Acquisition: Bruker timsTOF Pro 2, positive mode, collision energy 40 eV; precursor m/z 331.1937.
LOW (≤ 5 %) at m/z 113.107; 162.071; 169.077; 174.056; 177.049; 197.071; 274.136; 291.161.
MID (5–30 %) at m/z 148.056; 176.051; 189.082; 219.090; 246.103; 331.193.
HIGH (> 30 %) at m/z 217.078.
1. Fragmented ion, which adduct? [M+H]+
2. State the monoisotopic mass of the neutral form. 330.1856
3. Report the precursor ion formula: C18H24FN4O+
4. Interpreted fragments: 217.078 C12H10FN2O+; 189.082 C11H10FN2+; 148.056 C9H7FN+
5. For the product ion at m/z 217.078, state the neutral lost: C6H14N2
6. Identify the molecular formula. C18H23FN4O
7. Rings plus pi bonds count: 9
8. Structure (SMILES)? Cc1cc(C)n(-c2ccc(C(=O)N3CC(C)NC(C)C3)cc2F)n1
